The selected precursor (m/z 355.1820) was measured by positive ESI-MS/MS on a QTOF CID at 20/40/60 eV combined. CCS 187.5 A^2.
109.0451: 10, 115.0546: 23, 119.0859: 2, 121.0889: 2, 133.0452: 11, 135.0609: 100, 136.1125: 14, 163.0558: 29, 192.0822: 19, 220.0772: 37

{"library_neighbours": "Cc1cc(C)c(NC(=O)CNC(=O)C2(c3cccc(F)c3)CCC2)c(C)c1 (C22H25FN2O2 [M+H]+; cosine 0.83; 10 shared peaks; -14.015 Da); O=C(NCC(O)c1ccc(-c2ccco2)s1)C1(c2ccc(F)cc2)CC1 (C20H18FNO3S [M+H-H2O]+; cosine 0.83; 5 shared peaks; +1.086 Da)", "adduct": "[M+H]+", "neutral_mass": "354.1744", "formula": "C21H23FN2O2", "fragments": "220.0772 C12H11FNO2+, 192.0822 C11H11FNO+, 163.0558 C10H8FO+, 135.0609 C9H8F+, 115.0546 C9H7+", "rdbe": "11", "smiles": "Cc1cc(C)c(NC(=O)CNC(=O)C2(c3ccc(F)cc3)CC2)c(C)c1", "name": "2-{[1-(4-fluorophenyl)cyclopropyl]formamido}-N-(2,4,6-trimethylphenyl)acetamide"}
